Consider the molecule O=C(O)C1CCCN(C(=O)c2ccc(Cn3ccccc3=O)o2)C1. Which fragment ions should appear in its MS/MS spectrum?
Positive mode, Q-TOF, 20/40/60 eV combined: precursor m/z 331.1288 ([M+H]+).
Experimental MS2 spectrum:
strong (>30%): 81.0337 236.0922
medium (5-30%): 208.0970
weak (<5%): 84.0811 128.0713
Ion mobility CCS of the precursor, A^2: 171.0
